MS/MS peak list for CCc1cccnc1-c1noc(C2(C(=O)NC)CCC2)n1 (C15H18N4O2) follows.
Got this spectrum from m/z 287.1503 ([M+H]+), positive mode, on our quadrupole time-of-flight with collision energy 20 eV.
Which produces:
strong (>30%): 148.0877 [C8H10N3+] 174.0669 [C9H8N3O+] 287.1515 [C15H19N4O2+]
medium (5-30%): 112.0766 [C6H10NO+] 228.0775 [C12H10N3O2+]
weak (<5%): 131.0612 140.0718 256.1090 [C14H14N3O2+]
CCS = 172.9
